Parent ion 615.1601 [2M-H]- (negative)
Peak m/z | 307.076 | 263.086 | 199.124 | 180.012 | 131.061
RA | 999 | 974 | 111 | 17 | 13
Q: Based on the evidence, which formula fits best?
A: C14H16N2O4S
Q: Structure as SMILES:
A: Cc1cc(S(=O)(=O)N2CCCC(C(=O)O)C2)ccc1C#N
Q: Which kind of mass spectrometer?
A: Bruker timsTOF Pro 2
Q: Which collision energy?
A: 20/40/60 eV combined
Q: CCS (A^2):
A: 230.8
